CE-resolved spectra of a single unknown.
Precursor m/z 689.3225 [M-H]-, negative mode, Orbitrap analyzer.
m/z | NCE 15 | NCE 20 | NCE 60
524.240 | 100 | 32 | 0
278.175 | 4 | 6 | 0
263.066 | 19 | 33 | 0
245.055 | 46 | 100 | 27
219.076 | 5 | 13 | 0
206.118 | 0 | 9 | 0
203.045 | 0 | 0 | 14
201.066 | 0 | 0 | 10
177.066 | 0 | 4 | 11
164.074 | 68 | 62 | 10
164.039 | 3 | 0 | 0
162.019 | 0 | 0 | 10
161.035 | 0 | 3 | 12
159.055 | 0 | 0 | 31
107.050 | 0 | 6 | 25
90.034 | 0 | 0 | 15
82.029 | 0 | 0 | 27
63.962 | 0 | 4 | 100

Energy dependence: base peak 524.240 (C28H34N3O7-) at low CE -> 63.962 (O2S-) at high CE.
1. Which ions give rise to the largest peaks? 524.240 C28H34N3O7-, 164.074 C6H14NO2S-, 63.962 O2S-
2. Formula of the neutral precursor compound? C34H50N4O9S
3. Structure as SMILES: CCN(CC)CCS(=O)(=O)C1CCN2C(=O)c3coc(n3)CC(=O)CC(O)C=C(C)C=CCNC(=O)C=CC(C)C(C(C)C)OC(=O)C12
4. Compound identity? Dalfopristin
